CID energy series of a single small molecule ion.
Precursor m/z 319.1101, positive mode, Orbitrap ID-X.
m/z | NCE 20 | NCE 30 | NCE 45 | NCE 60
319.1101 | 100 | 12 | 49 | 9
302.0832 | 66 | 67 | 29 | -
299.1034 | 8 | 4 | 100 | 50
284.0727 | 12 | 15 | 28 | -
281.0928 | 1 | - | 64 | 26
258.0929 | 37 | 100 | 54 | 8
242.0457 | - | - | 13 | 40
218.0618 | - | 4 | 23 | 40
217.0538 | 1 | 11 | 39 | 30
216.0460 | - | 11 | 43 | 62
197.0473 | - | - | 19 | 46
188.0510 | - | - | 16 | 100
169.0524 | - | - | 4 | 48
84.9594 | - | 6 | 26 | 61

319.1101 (C16H16FN2O4+) dominates at low energy and 188.0510 (C11H7FNO+) at high energy.
1. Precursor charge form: [M+H]+
2. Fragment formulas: 302.0832 C16H13FNO4+, 299.1034 C16H15N2O4+, 284.0727 C16H11FNO3+, 258.0929 C15H13FNO2+, 242.0457 C13H8NO4+, 218.0618 C12H9FNO2+, 217.0538 C12H8FNO2+, 216.0460 C12H7FNO2+
3. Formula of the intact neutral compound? C16H15FN2O4
4. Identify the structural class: Quinolines and derivatives / Quinoline carboxylic acids
5. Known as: Pazufloxacin
6. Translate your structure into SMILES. c1(=O)c(C(=O)O)cn2c3c(c(C4(N)CC4)c(F)cc13)OCC2C
